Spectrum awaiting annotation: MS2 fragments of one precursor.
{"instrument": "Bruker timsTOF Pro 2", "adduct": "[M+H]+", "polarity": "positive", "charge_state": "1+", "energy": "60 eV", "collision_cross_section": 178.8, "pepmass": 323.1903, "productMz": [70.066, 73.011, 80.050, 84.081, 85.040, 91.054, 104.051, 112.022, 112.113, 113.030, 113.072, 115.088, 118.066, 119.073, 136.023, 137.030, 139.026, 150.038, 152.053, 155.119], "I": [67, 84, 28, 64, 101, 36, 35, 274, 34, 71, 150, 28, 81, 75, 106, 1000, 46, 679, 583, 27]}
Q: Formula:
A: C16H26N4OS
Q: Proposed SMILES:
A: CCN(CCNC(=O)NC(c1ncc(C)s1)C1CC1)C1CC1
